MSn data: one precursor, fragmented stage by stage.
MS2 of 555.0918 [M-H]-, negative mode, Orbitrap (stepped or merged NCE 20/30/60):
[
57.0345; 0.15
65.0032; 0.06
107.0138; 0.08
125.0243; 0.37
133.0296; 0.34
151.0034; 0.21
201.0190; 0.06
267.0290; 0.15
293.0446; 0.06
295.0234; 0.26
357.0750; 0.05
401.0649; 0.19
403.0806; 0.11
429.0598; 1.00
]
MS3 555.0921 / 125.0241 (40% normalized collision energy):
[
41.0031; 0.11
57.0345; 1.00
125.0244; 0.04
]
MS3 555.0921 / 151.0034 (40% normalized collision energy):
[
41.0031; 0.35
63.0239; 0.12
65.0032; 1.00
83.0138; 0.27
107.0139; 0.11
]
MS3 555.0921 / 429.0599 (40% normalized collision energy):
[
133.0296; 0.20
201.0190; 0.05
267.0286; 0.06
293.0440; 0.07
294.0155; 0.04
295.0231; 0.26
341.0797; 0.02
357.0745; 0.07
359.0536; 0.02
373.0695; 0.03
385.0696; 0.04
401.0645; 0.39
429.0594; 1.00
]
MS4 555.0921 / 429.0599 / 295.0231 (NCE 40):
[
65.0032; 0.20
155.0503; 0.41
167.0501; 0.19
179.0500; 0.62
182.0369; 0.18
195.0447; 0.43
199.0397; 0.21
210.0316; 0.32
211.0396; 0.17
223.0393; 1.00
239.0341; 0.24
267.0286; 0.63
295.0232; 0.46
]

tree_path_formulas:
C30H19O11-, minus C24H14O8 gives C6H5O3-
C30H19O11-, minus C23H16O7 gives C7H3O4-
C30H19O11-, minus C6H6O3 gives C24H13O8-, minus C8H6O2 gives C16H7O6-
From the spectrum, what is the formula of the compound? C30H20O11. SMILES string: O=C1c2c(O)cc(O)cc2OC(c2ccc(O)c(O)c2)C1c1c(O)cc(O)c2c(=O)cc(-c3ccc(O)cc3)oc12. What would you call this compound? 3'-Hydroxy-Volkensiflavon.
